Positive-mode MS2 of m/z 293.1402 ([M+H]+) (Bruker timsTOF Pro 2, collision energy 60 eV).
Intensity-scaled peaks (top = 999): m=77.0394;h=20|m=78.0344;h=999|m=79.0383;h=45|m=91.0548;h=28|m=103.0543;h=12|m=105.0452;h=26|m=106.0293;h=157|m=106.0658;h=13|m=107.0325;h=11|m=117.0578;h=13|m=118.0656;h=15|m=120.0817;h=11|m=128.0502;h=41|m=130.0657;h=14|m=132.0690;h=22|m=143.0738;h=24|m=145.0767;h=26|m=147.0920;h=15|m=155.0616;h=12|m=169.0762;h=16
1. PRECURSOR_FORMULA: C17H17N4O+
2. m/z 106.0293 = C6H4NO+
3. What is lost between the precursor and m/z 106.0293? C11H13N3
4. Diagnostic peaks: 77.0394 = phenyl
5. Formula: C17H16N4O
6. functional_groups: amide, benzene ring, pyridine, pyrazole
7. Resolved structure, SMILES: Cc1cc(NC(=O)c2cccnc2)n(-c2ccccc2C)n1
